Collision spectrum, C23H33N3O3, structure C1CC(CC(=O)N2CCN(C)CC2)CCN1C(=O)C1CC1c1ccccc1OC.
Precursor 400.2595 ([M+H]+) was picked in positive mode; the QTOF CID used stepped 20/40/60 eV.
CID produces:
**abundant (above 30% of base peak)** 400.260, 160.053
**less abundant (5-30%)** 175.076, 226.192, 126.092, 147.081, 101.108, 91.055, 131.050, 82.066, 115.055
**low abundance (below 5%)** 132.058, 252.171, 157.066, 144.058, 127.055
Collision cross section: 192.2
